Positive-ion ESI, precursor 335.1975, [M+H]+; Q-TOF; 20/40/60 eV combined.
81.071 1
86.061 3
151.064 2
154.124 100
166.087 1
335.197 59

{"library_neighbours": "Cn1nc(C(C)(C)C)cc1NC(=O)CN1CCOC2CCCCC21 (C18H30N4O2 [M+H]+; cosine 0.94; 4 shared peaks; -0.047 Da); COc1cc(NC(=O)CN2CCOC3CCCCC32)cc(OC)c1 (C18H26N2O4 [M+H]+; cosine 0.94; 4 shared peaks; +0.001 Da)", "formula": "C18H26N2O4", "precursor_ion": "C18H27N2O4+", "rdbe": "7", "smiles": "COc1ccc(OC)c(NC(=O)CN2CCOC3CCCCC32)c1"}
